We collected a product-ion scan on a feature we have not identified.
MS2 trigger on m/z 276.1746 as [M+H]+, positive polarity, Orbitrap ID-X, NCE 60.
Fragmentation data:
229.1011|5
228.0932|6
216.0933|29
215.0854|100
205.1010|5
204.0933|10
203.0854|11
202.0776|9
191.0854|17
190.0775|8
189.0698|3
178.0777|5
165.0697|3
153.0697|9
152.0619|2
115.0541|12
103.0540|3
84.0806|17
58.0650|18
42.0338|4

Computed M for [M+H]+: 276.1746 - 1.0073 = 275.1673
With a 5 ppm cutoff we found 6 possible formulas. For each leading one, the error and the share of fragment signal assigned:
C20H21N -0.3 ppm, 60%
C12H22F5N +0.3 ppm, 40%
C10H19F2N7 +1.2 ppm, 49%
C12H25N3O2S +2.1 ppm, 14%
C17H22FNO -4.4 ppm, 20%
Record: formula C20H21N; mass accuracy -0.3 ppm; RDBE 11; chosen by fragment support.
Fragment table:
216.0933 C17H12+, loss of C3H10N
215.0854 C17H11+, loss of C3H11N
203.0854 C16H11+, loss of C4H11N
191.0854 C15H11+, loss of C5H11N
115.0541 C9H7+, loss of C11H15N
84.0806 C5H10N+, loss of C15H12
58.0650 C3H8N+, loss of C17H14; dimethyliminium
Observed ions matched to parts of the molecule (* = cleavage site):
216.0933 *CC=C1c2ccccc2C=Cc2ccccc21
215.0854 *CC=C1c2ccccc2C=Cc2ccccc21
203.0854 *C=C1c2ccccc2C=Cc2ccccc21
58.0650 *CN(C)C
These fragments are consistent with cyclobenzaprine, C20H21N (CN(C)CCC=C1c2ccccc2C=Cc2ccccc21).
